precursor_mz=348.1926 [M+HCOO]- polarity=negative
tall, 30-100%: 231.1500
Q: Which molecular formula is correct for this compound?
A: C17H25N3O2
Q: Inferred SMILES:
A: Cc1cccc(N(CCC(N)=O)CC(=O)NC2CCCC2)c1
Q: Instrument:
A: Bruker timsTOF Pro 2
Q: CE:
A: 20/40/60 eV combined
Q: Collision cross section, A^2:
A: 187.6
